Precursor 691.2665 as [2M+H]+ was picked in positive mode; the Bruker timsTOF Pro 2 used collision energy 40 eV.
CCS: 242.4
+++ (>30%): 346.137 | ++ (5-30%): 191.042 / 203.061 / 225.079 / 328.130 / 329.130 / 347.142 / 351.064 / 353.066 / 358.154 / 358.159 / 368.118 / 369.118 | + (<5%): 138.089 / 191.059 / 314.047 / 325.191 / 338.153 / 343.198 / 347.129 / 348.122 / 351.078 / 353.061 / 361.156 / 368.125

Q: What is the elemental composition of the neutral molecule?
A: C15H18F3N3O3
Q: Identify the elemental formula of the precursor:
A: C30H37F6N6O6+
Q: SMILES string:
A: Cc1nn(CC(F)(F)F)cc1C(=O)N1CCC2(CC1)CC2C(=O)O
